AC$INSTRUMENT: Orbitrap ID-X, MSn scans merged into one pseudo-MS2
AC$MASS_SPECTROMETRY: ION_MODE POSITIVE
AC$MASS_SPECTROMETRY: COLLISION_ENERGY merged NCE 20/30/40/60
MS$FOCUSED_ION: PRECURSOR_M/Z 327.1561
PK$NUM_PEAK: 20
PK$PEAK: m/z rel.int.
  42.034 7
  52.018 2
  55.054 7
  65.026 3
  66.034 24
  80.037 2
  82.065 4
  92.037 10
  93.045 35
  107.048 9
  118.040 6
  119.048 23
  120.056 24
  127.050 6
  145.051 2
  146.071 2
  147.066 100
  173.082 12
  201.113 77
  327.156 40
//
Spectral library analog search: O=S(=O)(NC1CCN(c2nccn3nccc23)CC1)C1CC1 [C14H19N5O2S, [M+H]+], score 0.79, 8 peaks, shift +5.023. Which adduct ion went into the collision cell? [M+H]+. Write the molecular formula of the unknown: C16H18N6O2. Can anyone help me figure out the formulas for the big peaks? 201.113 C11H13N4+, 173.082 C9H9N4+, 147.066 C7H7N4+, 120.056 C6H6N3+, 119.048 C6H5N3+, 93.045 C5H5N2+, 92.037 C5H4N2+, 55.054 C4H7+. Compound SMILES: COc1cnc(OC2CCN(c3ccc4nccn4n3)CC2)nc1.
